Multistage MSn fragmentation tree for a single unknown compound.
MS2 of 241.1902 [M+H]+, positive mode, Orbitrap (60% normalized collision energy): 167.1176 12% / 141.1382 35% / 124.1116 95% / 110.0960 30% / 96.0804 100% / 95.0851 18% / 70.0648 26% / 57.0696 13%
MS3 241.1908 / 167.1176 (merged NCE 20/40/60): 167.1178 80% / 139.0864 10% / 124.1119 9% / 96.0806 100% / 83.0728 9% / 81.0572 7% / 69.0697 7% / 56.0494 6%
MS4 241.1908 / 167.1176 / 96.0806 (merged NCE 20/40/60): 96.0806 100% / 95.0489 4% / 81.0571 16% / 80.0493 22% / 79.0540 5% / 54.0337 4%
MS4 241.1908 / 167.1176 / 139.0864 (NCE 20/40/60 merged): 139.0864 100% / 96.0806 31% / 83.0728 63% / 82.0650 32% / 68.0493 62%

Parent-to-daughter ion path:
C13H25N2O2+, minus C4H10O gives C9H15N2O+, minus C3H5NO gives C6H10N+
C13H25N2O2+, minus C4H10O gives C9H15N2O+, minus C2H4 gives C7H11N2O+
1. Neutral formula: C13H24N2O2
2. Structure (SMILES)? C1CCNC2CCN(C(=O)OC(C)(C)C)CC12
